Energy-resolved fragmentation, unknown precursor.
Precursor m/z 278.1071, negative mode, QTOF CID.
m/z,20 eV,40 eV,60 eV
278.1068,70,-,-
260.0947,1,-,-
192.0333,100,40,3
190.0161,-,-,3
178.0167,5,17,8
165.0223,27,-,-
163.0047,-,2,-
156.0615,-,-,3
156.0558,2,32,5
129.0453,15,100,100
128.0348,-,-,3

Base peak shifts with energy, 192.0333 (C9H7ClN3-) first, then 129.0453 (C8H5N2-) at the top of the ramp.
{"adduct": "[M-H]-", "fragments": "192.0333 C9H7ClN3-, 178.0167 C8H5ClN3-, 165.0223 C8H6ClN2-, 156.0558 C9H6N3-, 129.0453 C8H5N2-", "formula": "C14H18ClN3O", "name": "1-[(6-chloro-1,8-naphthyridin-2-yl)amino]-2,3-dimethylbutan-2-ol", "smiles": "c1(Cl)cnc2nc(NCC(C)(O)C(C)C)ccc2c1"}
